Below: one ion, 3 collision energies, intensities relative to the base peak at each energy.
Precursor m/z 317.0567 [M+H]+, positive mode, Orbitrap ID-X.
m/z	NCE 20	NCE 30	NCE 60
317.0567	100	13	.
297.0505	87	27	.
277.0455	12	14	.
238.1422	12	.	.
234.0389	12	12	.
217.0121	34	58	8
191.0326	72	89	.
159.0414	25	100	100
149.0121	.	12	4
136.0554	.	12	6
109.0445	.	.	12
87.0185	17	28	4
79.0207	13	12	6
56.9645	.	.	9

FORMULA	C13H11F3N2O2S
SMILES	O=c1cc(CSCc2cccc(C(F)(F)F)c2)[nH]c(=O)[nH]1
